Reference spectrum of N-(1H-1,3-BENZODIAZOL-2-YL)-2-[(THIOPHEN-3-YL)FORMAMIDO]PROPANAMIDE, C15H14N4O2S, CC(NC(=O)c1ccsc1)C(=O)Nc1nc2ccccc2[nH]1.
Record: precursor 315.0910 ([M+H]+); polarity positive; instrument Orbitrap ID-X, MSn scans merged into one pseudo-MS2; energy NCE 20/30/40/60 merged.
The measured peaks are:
65.039 28
80.049 5
82.995 3
92.049 27
93.057 7
107.060 4
110.990 32
134.071 100
154.032 8
160.087 3
182.027 2
315.091 2
